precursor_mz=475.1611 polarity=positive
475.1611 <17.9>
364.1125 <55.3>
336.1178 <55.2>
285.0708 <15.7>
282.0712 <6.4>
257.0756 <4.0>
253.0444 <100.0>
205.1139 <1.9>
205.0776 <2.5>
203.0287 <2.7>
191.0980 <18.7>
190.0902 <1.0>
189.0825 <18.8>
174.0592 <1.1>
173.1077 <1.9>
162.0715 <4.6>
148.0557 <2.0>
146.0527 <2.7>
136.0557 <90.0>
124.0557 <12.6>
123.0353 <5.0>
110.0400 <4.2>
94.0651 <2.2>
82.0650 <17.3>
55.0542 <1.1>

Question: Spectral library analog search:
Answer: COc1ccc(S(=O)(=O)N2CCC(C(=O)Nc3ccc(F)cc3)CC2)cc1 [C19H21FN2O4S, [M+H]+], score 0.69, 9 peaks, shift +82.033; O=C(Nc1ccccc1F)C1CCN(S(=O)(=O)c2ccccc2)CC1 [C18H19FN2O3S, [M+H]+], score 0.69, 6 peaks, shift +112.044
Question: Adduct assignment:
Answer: [M+H]+
Question: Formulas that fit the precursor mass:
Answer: C23H24F2N4O3S (+0.2 ppm), C19H30Cl2F6O2 (+2.4 ppm), C23H33ClFO3PS (-4.7 ppm); 164 CHNOPSFCl formulas within 5 ppm
Question: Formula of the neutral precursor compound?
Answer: C23H24F2N4O3S
Question: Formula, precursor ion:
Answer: C23H25F2N4O3S+
Question: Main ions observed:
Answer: 364.1125 C17H19FN3O3S+; 253.0444 C11H10FN2O2S+; 136.0557 C8H7FN+
Question: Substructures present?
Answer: amide; sulfonamide; benzene ring; piperidine; pyrazole; aryl fluoride
Question: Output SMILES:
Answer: Cc1nn(-c2ccc(F)cc2)c(C)c1S(=O)(=O)N1CCC(C(=O)Nc2ccccc2F)CC1
Question: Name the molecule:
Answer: N-(2-fluorophenyl)-1-{[1-(4-fluorophenyl)-3,5-dimethyl-1H-pyrazol-4-yl]sulfonyl}piperidine-4-carboxamide
Question: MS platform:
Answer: Orbitrap ID-X
Question: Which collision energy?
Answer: merged NCE 20/30/60
